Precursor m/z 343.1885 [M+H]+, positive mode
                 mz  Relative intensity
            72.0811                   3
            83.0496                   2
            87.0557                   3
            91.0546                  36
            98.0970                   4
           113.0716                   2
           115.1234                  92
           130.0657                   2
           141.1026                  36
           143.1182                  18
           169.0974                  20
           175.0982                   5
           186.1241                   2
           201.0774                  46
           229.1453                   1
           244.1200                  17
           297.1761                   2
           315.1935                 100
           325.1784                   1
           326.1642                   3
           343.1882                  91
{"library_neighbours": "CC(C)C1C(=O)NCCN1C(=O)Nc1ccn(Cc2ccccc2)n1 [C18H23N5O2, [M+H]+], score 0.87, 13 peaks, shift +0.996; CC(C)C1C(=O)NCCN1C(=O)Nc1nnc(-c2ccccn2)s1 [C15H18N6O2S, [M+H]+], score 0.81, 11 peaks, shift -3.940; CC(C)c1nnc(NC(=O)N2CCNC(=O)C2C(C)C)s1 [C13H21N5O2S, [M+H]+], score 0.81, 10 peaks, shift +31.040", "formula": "C17H22N6O2", "precursor_ion": "C17H23N6O2+", "fragments": "315.1935 C16H23N6O+, 244.1200 C12H14N5O+, 201.0774 C10H9N4O+, 169.0974 C8H13N2O2+, 143.1182 C7H15N2O+, 141.1026 C7H13N2O+, 115.1234 C6H15N2+, 91.0546 C7H7+", "neutral_losses": "CO (carbon monoxide) to 315.1935", "smiles": "CC(C)C1C(=O)NCCN1C(=O)Nc1cn(Cc2ccccc2)nn1", "instrument": "Bruker timsTOF Pro 2", "collision_energy": "20 eV", "ccs": "188.3"}
